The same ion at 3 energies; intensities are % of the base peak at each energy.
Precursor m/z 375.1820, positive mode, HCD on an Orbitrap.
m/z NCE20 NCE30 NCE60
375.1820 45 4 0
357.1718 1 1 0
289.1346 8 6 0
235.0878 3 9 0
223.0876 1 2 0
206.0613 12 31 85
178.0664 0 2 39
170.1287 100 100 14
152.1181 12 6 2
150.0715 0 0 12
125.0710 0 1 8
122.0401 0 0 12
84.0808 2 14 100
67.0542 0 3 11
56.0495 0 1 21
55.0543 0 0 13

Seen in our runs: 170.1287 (C8H16N3O+) tops the low-energy scan, 84.0808 (C5H10N+) tops the high-energy scan.
1. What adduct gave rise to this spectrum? [M+H]+
2. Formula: C19H23FN4O3
3. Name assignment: 1-{1-[1-(4-fluorophenyl)-2-oxopyrrolidine-3-carbonyl]piperidin-4-yl}imidazolidin-2-one
4. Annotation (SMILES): c1cc(N2CCC(C(=O)N3CCC(N4CCNC4=O)CC3)C2=O)ccc1F
